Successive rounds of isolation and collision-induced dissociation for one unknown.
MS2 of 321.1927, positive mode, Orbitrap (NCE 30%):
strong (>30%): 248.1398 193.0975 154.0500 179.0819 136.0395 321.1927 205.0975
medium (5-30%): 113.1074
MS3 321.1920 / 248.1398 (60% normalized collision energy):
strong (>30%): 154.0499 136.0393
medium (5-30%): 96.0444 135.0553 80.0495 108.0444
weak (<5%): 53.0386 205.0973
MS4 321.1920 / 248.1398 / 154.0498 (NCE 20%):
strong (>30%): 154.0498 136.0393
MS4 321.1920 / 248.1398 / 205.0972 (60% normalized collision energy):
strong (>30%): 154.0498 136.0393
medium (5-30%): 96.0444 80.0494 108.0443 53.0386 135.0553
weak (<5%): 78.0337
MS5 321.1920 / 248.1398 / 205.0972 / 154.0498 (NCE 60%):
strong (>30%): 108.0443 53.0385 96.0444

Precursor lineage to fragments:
C16H25N4O3+, minus C3H7NO gives C13H18N3O2+, minus C2H5N gives C11H13N2O2+
{"adduct": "[M+H]+", "formula": "C16H24N4O3", "smiles": "CCNC(=O)CN1CCCN(C(=O)c2cccn(C)c2=O)CC1"}
